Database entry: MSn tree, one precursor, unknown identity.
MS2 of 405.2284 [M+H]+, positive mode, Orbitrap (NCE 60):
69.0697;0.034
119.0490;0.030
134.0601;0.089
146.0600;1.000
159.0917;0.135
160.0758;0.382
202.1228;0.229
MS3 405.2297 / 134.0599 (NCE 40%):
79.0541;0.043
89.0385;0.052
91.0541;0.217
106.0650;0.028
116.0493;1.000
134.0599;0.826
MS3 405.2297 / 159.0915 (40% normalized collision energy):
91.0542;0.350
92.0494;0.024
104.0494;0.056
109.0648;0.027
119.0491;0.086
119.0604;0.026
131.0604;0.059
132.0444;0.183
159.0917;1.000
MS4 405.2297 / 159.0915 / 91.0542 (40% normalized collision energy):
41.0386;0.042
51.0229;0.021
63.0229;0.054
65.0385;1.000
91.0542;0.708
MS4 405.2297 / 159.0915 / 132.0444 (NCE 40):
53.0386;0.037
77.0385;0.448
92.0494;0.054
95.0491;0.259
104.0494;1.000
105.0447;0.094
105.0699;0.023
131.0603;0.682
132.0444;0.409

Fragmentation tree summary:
C24H29N4O2+, minus C16H21N3O gives C8H8NO+
C24H29N4O2+, minus C14H18N2O2 gives C10H11N2+, minus C3H4N2 gives C7H7+
1. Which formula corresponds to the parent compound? C24H28N4O2
2. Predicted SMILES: CC(C)CC(C(=O)NCCCc1nc2ccccc2[nH]1)N1Cc2ccccc2C1=O
